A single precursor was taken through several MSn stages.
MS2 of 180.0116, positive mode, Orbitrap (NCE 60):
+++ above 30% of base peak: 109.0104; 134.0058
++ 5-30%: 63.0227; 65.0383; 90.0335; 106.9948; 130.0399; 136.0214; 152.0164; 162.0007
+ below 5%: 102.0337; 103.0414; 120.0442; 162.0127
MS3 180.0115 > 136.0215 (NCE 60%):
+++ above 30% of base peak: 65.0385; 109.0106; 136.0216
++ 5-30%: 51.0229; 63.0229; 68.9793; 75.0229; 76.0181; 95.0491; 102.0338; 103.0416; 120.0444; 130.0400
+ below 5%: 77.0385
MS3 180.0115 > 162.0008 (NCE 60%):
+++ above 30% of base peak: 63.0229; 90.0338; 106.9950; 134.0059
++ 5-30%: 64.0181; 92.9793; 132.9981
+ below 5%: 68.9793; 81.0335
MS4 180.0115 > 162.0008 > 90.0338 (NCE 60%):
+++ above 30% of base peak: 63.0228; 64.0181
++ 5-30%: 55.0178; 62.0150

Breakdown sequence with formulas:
C8H6NO2S+ -(CO2)-> C7H6NS+
C8H6NO2S+ -(H2O)-> C8H4NOS+
{"adduct": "[M+H]+", "formula": "C8H5NO2S", "smiles": "O=C(O)c1cccc2cnsc12"}
